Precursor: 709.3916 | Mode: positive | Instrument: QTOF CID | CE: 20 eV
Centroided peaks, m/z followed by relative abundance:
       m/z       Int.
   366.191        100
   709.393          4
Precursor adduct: [2M+Na]+. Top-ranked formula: C18H25N5O2. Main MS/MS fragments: 366.191 C18H25N5NaO2+.
